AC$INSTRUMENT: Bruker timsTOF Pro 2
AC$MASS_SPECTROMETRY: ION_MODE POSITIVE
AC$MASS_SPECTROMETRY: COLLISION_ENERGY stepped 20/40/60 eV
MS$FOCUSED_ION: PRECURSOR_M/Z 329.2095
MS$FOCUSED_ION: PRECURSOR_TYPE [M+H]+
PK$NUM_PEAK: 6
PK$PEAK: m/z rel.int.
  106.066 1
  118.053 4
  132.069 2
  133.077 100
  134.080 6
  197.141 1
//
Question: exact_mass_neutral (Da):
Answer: 328.2012
Question: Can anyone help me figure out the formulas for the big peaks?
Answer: 133.077 C8H9N2+; 118.053 C7H6N2+
Question: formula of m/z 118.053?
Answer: C7H6N2+
Question: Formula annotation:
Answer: C17H24N6O
Question: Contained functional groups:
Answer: alcohol, secondary amine, nitrile
Question: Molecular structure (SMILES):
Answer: C(O)c1cn(C2CCCCC2NCc2cc(C#N)n(C)c2C)nn1
